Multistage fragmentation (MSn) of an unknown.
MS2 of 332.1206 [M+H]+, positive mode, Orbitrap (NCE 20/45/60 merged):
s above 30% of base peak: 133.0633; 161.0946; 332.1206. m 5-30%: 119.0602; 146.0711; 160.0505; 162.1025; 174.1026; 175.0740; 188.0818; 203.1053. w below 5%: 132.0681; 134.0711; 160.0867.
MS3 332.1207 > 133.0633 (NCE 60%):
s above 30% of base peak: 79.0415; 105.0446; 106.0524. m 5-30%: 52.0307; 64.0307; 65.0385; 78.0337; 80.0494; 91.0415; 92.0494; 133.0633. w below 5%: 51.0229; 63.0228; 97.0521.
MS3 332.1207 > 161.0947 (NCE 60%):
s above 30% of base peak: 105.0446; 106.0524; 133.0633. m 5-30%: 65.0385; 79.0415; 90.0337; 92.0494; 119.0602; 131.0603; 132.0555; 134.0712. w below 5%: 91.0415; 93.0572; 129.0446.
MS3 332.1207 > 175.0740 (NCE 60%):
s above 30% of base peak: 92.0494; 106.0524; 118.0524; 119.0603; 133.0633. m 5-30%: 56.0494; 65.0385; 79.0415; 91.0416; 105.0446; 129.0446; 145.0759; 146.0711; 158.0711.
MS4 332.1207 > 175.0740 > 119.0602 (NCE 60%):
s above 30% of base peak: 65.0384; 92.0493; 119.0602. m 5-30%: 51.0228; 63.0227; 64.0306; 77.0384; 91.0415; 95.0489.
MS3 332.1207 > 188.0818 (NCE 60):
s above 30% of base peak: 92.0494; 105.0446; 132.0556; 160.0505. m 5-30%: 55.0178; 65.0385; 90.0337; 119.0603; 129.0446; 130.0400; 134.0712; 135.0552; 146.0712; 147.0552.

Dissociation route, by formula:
C17H16F2N3O2+ -(C10H9F2O2)-> C7H7N3+
C17H16F2N3O2+ -(C8H5F2O2)-> C9H11N3+
C17H16F2N3O2+ -(C8H7F2O)-> C9H9N3O+ -(C2H2NO)-> C7H7N2+
C17H16F2N3O2+ -(C7H6F2O)-> C10H10N3O+
1. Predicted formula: C17H15F2N3O2
2. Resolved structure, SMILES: c1(F)ccc(OCC(=O)Nc2nc3ccccc3n2CC)c(F)c1
